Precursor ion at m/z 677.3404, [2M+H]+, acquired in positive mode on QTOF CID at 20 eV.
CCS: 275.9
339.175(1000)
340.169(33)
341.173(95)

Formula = C17H26N2O3S
